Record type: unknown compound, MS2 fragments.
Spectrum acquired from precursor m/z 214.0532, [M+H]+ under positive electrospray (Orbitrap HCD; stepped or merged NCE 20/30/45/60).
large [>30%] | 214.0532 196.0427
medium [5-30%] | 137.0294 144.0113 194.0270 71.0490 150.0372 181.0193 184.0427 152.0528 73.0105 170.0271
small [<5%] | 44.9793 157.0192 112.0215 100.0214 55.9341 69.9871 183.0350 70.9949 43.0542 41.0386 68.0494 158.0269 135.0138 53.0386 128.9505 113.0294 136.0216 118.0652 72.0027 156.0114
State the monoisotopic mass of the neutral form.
213.0460
Ion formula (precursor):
C9H12NO3S+
Which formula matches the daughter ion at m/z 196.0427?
C9H10NO2S+
Which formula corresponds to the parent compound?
C9H11NO3S
How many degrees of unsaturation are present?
5
Substructure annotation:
carboxylic acid, thiazole
Name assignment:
4-methyl-2-(oxolan-2-yl)-1,3-thiazole-5-carboxylic acid
What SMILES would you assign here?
O1CCCC1c1nc(C)c(C(=O)O)s1
